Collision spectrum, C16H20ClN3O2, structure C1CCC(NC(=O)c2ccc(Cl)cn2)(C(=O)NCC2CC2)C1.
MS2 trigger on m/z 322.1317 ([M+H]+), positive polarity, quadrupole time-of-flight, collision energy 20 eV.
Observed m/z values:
dominant [over 30%] at m/z 223.0640 [C11H12ClN2O+].
intermediate [5 to 30%] at m/z 251.0584 [C12H12ClN2O2+] 81.0334 [C5H5O+] 259.1445 230.1182.
CCS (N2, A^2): 177.6
